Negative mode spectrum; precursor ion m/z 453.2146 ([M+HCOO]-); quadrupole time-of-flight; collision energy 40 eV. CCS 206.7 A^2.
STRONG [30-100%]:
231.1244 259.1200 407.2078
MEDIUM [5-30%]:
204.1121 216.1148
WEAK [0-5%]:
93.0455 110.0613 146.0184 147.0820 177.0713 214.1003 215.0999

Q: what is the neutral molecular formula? C23H28N4O3. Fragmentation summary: 407.2078 C23H27N4O3-; 259.1200 C13H15N4O2-; 216.1148 C12H14N3O-. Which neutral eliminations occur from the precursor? CH2O2 (formic acid from the adduct) to 407.2078. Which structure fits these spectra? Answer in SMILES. c1cc2c(cc1OC)C(C(=O)NCc1cccnc1N1CCC(C(N)=O)CC1)CC2.
